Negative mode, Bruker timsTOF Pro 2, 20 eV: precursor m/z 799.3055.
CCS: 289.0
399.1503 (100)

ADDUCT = [2M-H]-
NEUTRAL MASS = 400.1569
FORMULA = C20H24N4O3S
